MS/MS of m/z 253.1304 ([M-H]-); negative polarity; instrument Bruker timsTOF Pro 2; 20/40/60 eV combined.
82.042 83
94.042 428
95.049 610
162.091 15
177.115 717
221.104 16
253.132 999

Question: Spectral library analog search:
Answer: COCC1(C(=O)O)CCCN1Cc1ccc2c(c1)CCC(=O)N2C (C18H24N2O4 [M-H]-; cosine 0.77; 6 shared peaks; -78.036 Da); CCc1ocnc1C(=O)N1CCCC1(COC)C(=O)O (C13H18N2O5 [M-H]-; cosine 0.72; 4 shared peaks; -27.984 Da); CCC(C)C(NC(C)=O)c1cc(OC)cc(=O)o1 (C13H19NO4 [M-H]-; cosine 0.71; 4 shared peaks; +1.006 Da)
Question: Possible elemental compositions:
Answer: C9H20F2N4S (0.0 ppm), C11H18N4O3 (-0.8 ppm), C8H19FN4O4 (-5.3 ppm), C11H21ClF2N2 (+6.1 ppm), C9H23N2O4P (-7.3 ppm); 10 CHNOPSFCl formulas within 10 ppm
Question: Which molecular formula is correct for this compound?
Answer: C11H18N4O3
Question: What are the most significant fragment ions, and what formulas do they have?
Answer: 177.115 C9H13N4-; 95.049 C6H7O-; 94.042 C4H4N3-; 82.042 C3H4N3-
Question: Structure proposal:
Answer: COCC1(C(=O)O)CCCN1Cc1cnnn1C
